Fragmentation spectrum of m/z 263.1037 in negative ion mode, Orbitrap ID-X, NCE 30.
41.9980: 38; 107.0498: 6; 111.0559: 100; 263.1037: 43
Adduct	[M-H]-
Neutral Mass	264.1110
Candidate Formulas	C13H16N2O4 (-0.1 ppm), C11H18F2N2OS (+0.7 ppm), C8H17ClN6O2 (+3.1 ppm); 7 CHNOPSFCl formulas within 5 ppm
Formula	C13H16N2O4
Fragments	111.0559 C5H7N2O-; 107.0498 C7H7O-; 41.9980 CNO-
Diagnostic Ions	41.9980 = cyanate
Groups	carboxylic acid; secondary amine; carbamate; benzene ring; piperazine
Smiles	O=C(O)C1CN(C(=O)OCc2ccccc2)CCN1
